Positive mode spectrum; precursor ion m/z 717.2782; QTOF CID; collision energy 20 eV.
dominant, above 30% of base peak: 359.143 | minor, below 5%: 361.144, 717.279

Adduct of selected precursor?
[2M+H]+
Provide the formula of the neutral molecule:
C19H22N2O3S
